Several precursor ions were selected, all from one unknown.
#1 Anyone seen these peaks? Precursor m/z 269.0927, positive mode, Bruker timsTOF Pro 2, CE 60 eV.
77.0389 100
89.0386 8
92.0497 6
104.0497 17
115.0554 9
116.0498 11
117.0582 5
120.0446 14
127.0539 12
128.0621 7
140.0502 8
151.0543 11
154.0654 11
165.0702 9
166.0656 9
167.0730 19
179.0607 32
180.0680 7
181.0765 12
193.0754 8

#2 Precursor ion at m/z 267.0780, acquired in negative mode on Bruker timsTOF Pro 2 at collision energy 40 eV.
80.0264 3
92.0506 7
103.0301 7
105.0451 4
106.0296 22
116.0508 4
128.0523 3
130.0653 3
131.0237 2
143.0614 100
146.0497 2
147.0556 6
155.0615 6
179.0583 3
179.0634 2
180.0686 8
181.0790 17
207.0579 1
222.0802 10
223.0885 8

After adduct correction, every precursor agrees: 268.0854 from 269.0927 as [M+H]+; 268.0853 from 267.0780 as [M-H]-.
{"formula": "C15H12N2O3", "fragments": "from the [M+H]+ precursor, 193.0754 C13H9N2+; 181.0765 C12H9N2+; 180.0680 C12H8N2+; 179.0607 C12H7N2+; 77.0389 C6H5+", "smiles": "OC(=O)c1cn(-c2ccccc2)nc1-c1ccc(C)o1"}
